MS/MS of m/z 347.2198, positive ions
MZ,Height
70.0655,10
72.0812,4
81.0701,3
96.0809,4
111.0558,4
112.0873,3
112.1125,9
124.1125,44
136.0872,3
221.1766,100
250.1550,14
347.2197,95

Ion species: [M+H]+
Monoisotopic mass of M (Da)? 346.2117
Candidate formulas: C17H26N6O2 (+2.3 ppm), C17H34N2OS2 (+3.7 ppm), C22H26N4 (-9.3 ppm); 28 CHNOPSFCl formulas within 10 ppm
Which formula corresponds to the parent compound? C17H26N6O2
Top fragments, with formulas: 250.1550 C13H20N3O2+; 221.1766 C12H21N4+; 124.1125 C8H14N+; 112.1125 C7H14N+; 111.0558 C5H7N2O+; 96.0809 C6H10N+; 72.0812 C4H10N+; 70.0655 C4H8N+
Identity: 2-{3-[(3,5-dimethyl-1H-1,2,4-triazol-1-yl)methyl]piperidin-1-yl}-N-(5-methyl-1,2-oxazol-3-yl)propanamide
Structure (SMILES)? Cc1nc(C)n(CC2CCCN(C(C)C(=O)Nc3cc(C)on3)C2)n1
Instrument: Bruker timsTOF Pro 2
CE: stepped 20/40/60 eV
Collision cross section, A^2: 181.8
